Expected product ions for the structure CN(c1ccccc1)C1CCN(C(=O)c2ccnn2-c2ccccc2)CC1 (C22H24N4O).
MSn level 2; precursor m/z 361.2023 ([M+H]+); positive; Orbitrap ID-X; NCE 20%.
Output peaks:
strong (>30%): 171.055 [C10H7N2O+] 212.082 [C12H10N3O+] 254.129 [C15H16N3O+]
medium (5-30%): 108.081 [C7H10N+] 120.081 [C8H10N+] 361.202 [C22H25N4O+]
weak (<5%): 200.082 [C11H10N3O+]
